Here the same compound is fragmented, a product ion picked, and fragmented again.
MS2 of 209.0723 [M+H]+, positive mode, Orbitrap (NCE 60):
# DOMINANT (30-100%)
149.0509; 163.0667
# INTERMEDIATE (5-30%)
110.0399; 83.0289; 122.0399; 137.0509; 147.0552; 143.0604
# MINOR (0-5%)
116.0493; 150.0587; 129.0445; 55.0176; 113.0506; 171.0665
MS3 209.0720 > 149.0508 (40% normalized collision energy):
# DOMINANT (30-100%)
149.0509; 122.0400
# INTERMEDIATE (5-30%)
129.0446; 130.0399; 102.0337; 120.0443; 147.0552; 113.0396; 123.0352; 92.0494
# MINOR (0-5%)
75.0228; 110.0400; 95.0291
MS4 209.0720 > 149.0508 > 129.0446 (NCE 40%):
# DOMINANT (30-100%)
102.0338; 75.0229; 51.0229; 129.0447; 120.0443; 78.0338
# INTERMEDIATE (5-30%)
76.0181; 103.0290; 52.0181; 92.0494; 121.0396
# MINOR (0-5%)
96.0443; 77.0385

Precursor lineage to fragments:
C10H10FN2O2+ -(C2H4O2)-> C8H6FN2+ -(FH)-> C8H5N2+
- What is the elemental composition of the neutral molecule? C10H9FN2O2
- Write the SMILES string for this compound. O=C(O)CCc1nc2c(F)cccc2[nH]1
